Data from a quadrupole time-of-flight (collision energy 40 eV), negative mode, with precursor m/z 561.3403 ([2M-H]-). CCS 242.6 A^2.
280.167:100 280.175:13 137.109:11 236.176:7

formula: C14H23N3O3
precursor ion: C28H45N6O6-
smiles: n1(CC(C)C)ncc(C(=O)NC(C(=O)O)C(C)C)c1C
